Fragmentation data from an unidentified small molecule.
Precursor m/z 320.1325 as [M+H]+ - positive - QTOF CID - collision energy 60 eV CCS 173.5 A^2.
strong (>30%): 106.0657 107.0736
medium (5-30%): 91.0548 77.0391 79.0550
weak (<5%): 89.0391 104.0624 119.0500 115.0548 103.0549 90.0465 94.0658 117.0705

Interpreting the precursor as [M+H]+ gives M = 320.1325 - 1.0073, i.e. 319.1252 Da.
Accurate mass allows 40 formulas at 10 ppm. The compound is C17H21NO3S (+3.2 ppm, 8 rings plus double bonds).
Top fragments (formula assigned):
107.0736 C7H9N+, loss of C10H13O3S
106.0657 C7H8N+, loss of C10H14O3S
91.0548 C7H7+, loss of C10H15NO3S; benzyl/tropylium
79.0550 C6H7+, loss of C11H15NO3S
77.0391 C6H5+, loss of C11H17NO3S; phenyl
Assign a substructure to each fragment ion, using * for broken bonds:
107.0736 *Nc1ccccc1C
106.0657 *Nc1ccccc1C
91.0548 *c1ccccc1C
79.0550 *c1ccccc1*
The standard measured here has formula C17H21NO3S and structure C(C)(C)c1ccc(OC)c(S(=O)(=O)Nc2ccccc2C)c1.
